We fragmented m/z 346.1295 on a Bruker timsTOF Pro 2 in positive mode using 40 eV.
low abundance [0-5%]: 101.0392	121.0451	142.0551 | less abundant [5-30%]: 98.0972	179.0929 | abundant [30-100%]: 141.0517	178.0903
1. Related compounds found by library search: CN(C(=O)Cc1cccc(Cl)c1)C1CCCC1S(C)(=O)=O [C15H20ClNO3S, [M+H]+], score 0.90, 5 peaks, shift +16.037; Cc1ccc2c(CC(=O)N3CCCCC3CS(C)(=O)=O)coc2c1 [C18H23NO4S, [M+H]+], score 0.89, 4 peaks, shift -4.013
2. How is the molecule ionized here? [M+H]+
3. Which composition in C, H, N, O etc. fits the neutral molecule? C16H21F2NO3S
4. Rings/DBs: 6
5. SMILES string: CN(C(=O)CCc1cccc(F)c1F)C1CCCC1S(C)(=O)=O
